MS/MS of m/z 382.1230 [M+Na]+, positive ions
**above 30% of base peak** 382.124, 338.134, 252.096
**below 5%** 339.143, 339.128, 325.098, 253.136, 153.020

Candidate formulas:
C14H27ClFNO4S (+1.2 ppm), C17H20F3NO4 (-1.8 ppm), C14H21N3O8 (+2.5 ppm), C10H20F3N7O2S (-3.8 ppm), C17H23F2NO3S (-8.1 ppm); 73 CHNOPSFCl formulas within 10 ppm
Assigned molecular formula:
C17H20F3NO4
Top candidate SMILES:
COC(C)(C(=O)O)C(=O)NC1CCCC1c1ccccc1C(F)(F)F
Instrument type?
Bruker timsTOF Pro 2
Energy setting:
20 eV
Collision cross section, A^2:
177.7
